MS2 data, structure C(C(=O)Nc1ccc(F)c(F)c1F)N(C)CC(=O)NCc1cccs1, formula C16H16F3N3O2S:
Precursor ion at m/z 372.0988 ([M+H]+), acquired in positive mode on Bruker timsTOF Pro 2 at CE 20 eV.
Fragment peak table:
(97.0114, 100),
(99.0069, 6),
(99.0560, 2),
(197.0751, 90),
(199.0718, 7),
(231.0741, 56),
(372.0988, 19)
CCS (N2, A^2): 188.1
